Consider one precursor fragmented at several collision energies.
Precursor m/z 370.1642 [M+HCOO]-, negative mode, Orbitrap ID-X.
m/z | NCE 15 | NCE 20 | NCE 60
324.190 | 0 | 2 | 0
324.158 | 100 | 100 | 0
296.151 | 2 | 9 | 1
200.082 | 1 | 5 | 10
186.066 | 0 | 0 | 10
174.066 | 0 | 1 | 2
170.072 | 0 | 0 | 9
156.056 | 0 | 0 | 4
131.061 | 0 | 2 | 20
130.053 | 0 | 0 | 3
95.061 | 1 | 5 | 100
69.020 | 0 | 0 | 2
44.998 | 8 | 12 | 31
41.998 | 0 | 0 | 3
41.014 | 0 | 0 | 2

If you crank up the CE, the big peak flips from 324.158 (C16H18N7O-) to 95.061 (C5H7N2-).
formula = C16H19N7O
name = EiM08-40251
smiles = Cc1cc(C)n(CCNC(=O)c2ccc(C)c(-n3cnnn3)c2)n1
